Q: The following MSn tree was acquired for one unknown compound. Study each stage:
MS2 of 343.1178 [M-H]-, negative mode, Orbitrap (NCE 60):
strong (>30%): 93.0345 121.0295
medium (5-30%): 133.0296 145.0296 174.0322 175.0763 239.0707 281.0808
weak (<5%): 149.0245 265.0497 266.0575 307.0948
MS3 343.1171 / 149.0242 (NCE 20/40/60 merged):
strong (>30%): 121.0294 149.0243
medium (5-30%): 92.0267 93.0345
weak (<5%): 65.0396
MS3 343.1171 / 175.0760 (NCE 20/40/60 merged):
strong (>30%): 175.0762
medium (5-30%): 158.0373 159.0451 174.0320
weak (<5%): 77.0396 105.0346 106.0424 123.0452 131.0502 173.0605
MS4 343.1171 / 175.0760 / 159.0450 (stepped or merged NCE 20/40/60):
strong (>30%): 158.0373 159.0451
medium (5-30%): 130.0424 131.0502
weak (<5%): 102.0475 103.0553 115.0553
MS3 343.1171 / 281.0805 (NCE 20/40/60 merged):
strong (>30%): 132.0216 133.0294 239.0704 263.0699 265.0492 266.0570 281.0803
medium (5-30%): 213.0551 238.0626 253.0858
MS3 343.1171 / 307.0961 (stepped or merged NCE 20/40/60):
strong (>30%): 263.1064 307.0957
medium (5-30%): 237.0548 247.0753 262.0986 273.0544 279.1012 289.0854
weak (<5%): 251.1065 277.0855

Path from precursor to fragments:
C19H19O6-, minus C11H14O3 gives C8H5O3-
C19H19O6-, minus C8H8O4 gives C11H11O2-, minus CH4 gives C10H7O2-
C19H19O6-, minus C2H6O2 gives C17H13O4-
C19H19O6-, minus H4O2 gives C19H15O4-
1. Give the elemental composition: C19H20O6
2. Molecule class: Tetralins
3. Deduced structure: CC1CC(=O)C2=C(C1)CC(O)C1(O)C2C(=O)c2cccc(O)c2C1O
4. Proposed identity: Elmycin A
